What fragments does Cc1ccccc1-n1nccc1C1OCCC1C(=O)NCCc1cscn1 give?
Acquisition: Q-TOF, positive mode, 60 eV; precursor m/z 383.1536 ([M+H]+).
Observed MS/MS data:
dominant, over 30%: 112.0226 [C5H6NS+] | intermediate, 5 to 30%: 85.0120 / 91.0559 / 115.0551 / 117.0707 / 157.0767 [C10H9N2+] / 167.0733 [C12H9N+] / 169.0778 [C8H13N2S+] / 183.0922 [C12H11N2+] / 197.1080 [C13H13N2+] / 199.1244 [C13H15N2+] / 229.1338 [C14H17N2O+]
CCS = 191.6
